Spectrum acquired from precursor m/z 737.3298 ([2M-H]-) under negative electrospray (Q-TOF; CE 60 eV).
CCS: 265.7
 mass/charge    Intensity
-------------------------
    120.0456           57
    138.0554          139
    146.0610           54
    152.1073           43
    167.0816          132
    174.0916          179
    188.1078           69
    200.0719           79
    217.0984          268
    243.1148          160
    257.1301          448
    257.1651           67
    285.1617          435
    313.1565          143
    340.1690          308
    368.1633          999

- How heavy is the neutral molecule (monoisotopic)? 369.1689
- Identify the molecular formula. C20H23N3O4
- Report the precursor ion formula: C40H45N6O8-
- Give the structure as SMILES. O=C(C1CCCN1C(=O)c1ccccc1)N1CCC(c2cc(O)no2)CC1
